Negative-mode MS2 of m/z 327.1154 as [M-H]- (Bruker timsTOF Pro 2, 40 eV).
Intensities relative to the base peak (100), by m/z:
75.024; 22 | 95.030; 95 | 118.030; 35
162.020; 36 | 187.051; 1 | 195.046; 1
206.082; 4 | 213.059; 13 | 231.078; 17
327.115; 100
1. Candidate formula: C18H17FN2O3
2. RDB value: 11
3. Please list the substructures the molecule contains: amide, benzene ring, morpholine, aryl fluoride
4. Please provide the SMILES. O=C(Nc1ccc(C(=O)N2CCOCC2)cc1)c1cccc(F)c1
